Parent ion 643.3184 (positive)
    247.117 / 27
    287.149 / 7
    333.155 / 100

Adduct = [2M+Na]+
Neutral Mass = 310.1641
Formula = C14H22N4O4
Rdbe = 6
Instrument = Bruker timsTOF Pro 2
Collision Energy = 20/40/60 eV combined
Ccs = 269.7
